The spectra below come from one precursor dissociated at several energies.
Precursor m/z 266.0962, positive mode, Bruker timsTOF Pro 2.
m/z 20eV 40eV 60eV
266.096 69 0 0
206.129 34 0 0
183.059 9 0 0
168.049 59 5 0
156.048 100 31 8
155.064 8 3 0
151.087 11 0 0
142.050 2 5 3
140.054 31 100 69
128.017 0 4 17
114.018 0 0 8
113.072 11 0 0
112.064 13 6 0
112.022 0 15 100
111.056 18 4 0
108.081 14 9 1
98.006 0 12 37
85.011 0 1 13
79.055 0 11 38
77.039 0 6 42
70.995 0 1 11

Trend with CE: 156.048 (C7H10NOS+) dominant early, 112.022 (C5H6NS+) dominant late.
ADDUCT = [M+H]+
FRAGMENTS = 168.049 C8H10NOS+; 156.048 C7H10NOS+; 140.054 C7H10NS+; 128.017 C5H6NOS+; 113.072 C5H9N2O+; 112.064 C5H8N2O+; 112.022 C5H6NS+; 111.056 C5H7N2O+
FORMULA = C12H15N3O2S
SMILES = CCc1noc(Cn2c3c(sc2=O)CCCC3)n1
